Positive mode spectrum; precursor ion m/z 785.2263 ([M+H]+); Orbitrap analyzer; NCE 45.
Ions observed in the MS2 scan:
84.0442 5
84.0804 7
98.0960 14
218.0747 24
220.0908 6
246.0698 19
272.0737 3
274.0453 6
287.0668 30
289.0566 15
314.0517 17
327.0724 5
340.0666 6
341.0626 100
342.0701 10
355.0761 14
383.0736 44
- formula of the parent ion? C38H38ClN8O7S+
- Main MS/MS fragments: 340.0666 C18H15ClN3S+, 246.0698 C12H12N3OS+, 218.0747 C11H12N3S+, 98.0960 C6H12N+, 84.0804 C5H10N+
- Annotate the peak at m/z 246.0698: C12H12N3OS+
- Product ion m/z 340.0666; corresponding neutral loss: C20H23N5O7
- Formula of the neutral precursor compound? C38H37ClN8O7S
- SMILES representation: Cc1sc2c(c1C)C(c1ccc(Cl)cc1)=NC(CC(=O)NCCCCNC(=O)COc1cccc3c1C(=O)N(C1CCC(=O)NC1=O)C3=O)c1nnc(C)n1-2
- Name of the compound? dBET1
